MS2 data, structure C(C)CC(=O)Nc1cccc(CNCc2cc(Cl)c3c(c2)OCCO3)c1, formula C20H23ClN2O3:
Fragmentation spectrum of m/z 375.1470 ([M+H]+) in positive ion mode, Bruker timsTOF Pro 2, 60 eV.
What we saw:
strong (>30%): 91.0543 [C7H7+] 155.0262 [C8H8ClO+] 157.0058 [C7H6ClO2+] 183.0214 [C9H8ClO2+]
medium (5-30%): 75.0230 [C6H3+] 102.0463 [C8H6+] 110.9998 [C6H4Cl+] 138.9948 [C7H4ClO+] 165.0108 [C9H6ClO+]
